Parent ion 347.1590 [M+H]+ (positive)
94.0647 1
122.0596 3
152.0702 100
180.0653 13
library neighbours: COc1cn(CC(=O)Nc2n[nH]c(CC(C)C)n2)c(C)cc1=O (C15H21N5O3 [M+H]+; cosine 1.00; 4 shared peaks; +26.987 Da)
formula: C18H22N2O5
groups: amide; methoxy; benzene ring; pyridine
smiles: COc1ccccc1OCCNC(=O)Cn1cc(OC)c(=O)cc1C
instrument: Orbitrap ID-X
collision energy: NCE 60
